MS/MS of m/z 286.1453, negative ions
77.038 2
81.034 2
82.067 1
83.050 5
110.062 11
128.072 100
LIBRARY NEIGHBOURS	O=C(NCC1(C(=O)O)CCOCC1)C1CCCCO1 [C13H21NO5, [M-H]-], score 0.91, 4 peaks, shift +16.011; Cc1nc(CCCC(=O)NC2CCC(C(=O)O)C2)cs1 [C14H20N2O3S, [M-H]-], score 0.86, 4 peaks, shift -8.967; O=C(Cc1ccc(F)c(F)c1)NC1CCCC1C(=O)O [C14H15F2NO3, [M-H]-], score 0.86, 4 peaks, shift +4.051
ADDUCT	[M-H]-
CANDIDATE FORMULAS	C17H21NO3 (+1.5 ppm), C12H21F4NO2 (+6.0 ppm), C10H18FN7O2 (+6.9 ppm); 15 CHNOPSFCl formulas within 10 ppm
FORMULA	C17H21NO3
GROUPS	carboxylic acid, amide, benzene ring
NAME	rac-(1R,2S)-2-(3-phenylpent-4-enamido)cyclopentane-1-carboxylic acid
SMILES	c1ccc(C(C=C)CC(=O)NC2CCCC2C(=O)O)cc1
INSTRUMENT	Bruker timsTOF Pro 2
COLLISION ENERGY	60 eV
CCS	173.2
